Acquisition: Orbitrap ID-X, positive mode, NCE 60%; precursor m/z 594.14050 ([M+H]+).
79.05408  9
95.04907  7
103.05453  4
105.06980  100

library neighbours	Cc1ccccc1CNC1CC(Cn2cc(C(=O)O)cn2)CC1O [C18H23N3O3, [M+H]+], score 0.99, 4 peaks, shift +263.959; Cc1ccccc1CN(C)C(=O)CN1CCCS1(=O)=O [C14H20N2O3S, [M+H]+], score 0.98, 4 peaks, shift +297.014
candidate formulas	C34H27NO5S2 (+0.3 ppm), C24H31ClF2N3O6PS (+0.8 ppm), C25H27ClF2N7O2PS (-1.5 ppm), C38H22F2NO2P (-4.0 ppm); 400 CHNOPSFCl formulas within 5 ppm
formula	C34H27NO5S2
smiles	COc1ccc(C(=O)c2ccccc2-c2ccc3c(c2)S(=O)(=O)Cc2cc(C(=O)NCc4ccc(C)cc4)sc2-3)cc1
